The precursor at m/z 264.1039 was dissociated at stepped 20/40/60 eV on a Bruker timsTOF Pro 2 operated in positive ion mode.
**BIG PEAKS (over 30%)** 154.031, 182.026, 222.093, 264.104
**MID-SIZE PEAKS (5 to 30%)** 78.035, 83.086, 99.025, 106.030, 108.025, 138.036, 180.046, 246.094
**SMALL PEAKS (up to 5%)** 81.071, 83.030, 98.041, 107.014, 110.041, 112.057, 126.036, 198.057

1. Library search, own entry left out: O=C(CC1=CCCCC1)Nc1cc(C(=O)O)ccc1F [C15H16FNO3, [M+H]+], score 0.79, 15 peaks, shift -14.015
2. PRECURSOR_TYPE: [M+H]+
3. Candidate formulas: C9H18ClN5S (-2.0 ppm), C14H14FNO3 (+3.2 ppm), C14H17NO2S (-5.2 ppm), C8H15FN5O2P (+7.2 ppm), C17H13NO2 (+7.6 ppm); 19 CHNOPSFCl formulas within 10 ppm
4. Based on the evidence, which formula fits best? C14H14FNO3
5. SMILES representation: O=C(CC1C=CCC1)Nc1cc(C(=O)O)ccc1F
